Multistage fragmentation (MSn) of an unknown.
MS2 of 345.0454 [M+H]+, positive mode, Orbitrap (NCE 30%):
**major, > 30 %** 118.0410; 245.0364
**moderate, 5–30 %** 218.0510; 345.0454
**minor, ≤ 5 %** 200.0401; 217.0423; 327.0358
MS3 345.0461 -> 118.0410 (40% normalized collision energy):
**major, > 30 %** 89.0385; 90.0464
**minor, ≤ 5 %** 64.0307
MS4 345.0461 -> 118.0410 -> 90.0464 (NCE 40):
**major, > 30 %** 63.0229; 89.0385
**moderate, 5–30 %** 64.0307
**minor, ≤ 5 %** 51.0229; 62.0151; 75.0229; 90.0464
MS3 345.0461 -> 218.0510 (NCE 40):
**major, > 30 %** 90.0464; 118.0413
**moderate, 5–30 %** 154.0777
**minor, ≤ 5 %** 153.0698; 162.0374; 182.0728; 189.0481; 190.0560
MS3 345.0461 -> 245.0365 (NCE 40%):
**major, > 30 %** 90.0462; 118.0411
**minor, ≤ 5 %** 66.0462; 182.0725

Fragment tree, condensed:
C17H14ClN2O2S+ -(C6H4ClO)-> C11H10N2OS+
C17H14ClN2O2S+ -(C3H4N2S)-> C14H10ClO2+
Determine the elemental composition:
C17H13ClN2O2S
Structure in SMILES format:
O=C(Nc1nccs1)c1ccc(COc2ccc(Cl)cc2)cc1
